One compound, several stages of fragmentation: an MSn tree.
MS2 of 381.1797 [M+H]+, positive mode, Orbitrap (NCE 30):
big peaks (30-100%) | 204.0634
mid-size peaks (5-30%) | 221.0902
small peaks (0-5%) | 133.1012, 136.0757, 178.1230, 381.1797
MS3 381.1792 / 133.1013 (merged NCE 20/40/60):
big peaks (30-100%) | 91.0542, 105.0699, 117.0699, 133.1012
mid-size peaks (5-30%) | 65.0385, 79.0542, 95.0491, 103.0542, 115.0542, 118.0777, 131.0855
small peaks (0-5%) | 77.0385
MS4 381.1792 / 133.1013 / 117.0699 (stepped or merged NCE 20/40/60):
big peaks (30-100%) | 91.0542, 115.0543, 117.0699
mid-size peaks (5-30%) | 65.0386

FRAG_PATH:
C20H24F3N2O2+, minus C10H11F3N2O2 gives C10H13+, minus CH4 gives C9H9+
Formula	C20H23F3N2O2
Smiles	CC(C)c1ccc(CC(=O)NC(C)c2ccc(OCC(F)(F)F)cn2)cc1
